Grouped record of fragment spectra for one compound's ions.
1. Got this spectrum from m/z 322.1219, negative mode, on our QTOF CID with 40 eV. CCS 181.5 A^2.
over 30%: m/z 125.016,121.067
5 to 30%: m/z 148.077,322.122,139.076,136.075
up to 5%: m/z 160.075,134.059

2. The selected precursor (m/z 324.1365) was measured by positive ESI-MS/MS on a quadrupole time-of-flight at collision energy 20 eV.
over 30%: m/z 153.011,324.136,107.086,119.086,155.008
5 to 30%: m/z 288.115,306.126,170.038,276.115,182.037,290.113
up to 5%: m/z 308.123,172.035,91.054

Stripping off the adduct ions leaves 323.1292 from 322.1219 as [M-H]-; 323.1292 from 324.1365 as [M+H]+.
FORMULA	C17H22ClNO3
FRAGMENTS	from the [M-H]- precursor, 148.077 C9H10NO-; 139.076 C8H11O2-; 136.075 C8H10NO-; 125.016 C7H6Cl-; 121.067 C8H9O-
SMILES	Cc1cc(Cl)ccc1C(=O)NCC12CCC(CO)(CC1)OC2
